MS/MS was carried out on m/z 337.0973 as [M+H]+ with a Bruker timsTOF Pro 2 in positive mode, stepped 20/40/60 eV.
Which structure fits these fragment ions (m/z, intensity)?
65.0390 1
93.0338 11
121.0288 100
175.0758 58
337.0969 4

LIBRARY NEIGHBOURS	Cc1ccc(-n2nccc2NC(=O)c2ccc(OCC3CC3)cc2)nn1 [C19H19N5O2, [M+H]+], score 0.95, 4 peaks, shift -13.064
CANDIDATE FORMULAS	C9H19F2N2O7P (+0.7 ppm), C14H16N4O4S (+2.4 ppm), C19H13FN2O3 (-3.0 ppm), C12H13FN8OS (-5.0 ppm), C18H18ClFO3 (-8.4 ppm); 95 CHNOPSFCl formulas within 10 ppm
FORMULA	C14H16N4O4S
PRECURSOR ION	C14H17N4O4S+
SMILES	CS(=O)(=O)c1nnc(NC(=O)c2ccc(OCC3CC3)cc2)[nH]1
